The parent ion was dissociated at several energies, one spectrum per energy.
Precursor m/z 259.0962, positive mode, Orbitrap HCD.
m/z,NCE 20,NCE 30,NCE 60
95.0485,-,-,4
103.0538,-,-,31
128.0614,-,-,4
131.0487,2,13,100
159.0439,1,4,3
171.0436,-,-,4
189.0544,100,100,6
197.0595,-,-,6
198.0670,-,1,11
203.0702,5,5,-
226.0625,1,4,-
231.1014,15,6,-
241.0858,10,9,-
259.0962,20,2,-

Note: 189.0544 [C11H9O3+] is the top peak at low CE, replaced by 131.0487 [C9H7O+] once the energy is high.
Q: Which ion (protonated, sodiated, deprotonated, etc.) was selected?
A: [M+H]+
Q: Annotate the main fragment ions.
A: 241.0858 C15H13O3+, 231.1014 C14H15O3+, 198.0670 C13H10O2+, 189.0544 C11H9O3+, 131.0487 C9H7O+, 103.0538 C8H7+
Q: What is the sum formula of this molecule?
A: C15H14O4
Q: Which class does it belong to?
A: Phenylpropanoids and polyketides > Coumarins and derivatives
Q: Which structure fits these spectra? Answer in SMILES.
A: C=C(C)C(=O)Cc1c(OC)ccc2ccc(=O)oc12
Q: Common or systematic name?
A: Murrayone
Q: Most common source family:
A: Rutaceae
